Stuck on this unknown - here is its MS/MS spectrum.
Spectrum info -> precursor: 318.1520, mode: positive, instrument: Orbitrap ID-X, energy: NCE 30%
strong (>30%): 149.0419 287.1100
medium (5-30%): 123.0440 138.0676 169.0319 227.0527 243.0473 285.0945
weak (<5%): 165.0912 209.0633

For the [M+H]+ case the neutral comes to 318.1520 - 1.0073 = 317.1447 Da.
For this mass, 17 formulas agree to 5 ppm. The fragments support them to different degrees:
C10H19N7O5 -0.1 ppm, 91%
C8H21F2N7O2S +0.5 ppm, 92%
C18H23NO2S -0.7 ppm, 100%
C9H25FN5O2PS -1.1 ppm, 60%
C13H24ClN5S +2.0 ppm, 75%
C18H23NO2S accounts for the largest share of fragment intensity and is selected (-0.7 ppm, RDBE 8).
What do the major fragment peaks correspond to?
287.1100 C17H19O2S+, loss of methylamine (CH5N)
285.0945 C17H17O2S+, loss of CH7N
243.0473 C14H11O2S+, loss of C4H13N
227.0527 C14H11OS+, loss of C4H13NO
169.0319 C8H9O2S+, loss of C10H15N
149.0419 C9H9S+, loss of C9H15NO2
138.0676 C8H10O2+, loss of C10H14NS
123.0440 C7H7O2+, loss of C11H17NS
With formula C18H23NO2S, the structure that explains the spectrum is S(c1ccc(OC)c(OC)c1)c1ccccc1CC(C)NC.
